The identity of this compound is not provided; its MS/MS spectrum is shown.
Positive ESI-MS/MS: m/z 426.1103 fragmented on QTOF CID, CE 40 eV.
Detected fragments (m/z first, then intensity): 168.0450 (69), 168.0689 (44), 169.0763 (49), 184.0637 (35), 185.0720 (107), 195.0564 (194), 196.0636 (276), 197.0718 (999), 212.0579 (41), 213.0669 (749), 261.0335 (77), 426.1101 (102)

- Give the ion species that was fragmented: [M+H]+
- Neutral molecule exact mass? 425.1021
- Assign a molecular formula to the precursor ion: C19H19F3N3O3S+
- Determine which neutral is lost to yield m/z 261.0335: C7H10F3N
- Deduce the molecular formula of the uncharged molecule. C19H18F3N3O3S
- Identify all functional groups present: sulfonamide; benzene ring; pyridine; pyrrolidine; trifluoromethyl
- Resolved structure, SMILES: c1ccccc1-c1noc2ncc(S(=O)(=O)N3CCC(C(F)(F)F)C3(C)C)cc12
